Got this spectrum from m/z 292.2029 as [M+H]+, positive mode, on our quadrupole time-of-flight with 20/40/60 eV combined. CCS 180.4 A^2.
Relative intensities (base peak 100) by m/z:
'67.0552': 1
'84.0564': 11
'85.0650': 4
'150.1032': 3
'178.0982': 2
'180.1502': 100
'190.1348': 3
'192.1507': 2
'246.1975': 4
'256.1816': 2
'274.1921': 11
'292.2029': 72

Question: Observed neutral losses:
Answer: H2O (water) to 274.1921
Question: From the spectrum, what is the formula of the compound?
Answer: C16H25N3O2
Question: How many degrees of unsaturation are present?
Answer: 6
Question: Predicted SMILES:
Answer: O=C(Nc1cc(C2CCCCCC2)[nH]n1)C1CCOCC1
